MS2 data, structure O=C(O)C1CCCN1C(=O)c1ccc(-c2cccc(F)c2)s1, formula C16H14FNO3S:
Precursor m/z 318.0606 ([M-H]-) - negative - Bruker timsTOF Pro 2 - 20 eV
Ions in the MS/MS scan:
- 30-100%: 177.018 [C10H6FS-] 274.071 [C15H13FNOS-]
- 5-30%: 217.049 318.061 [C16H13FNO3S-]
CCS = 178.3
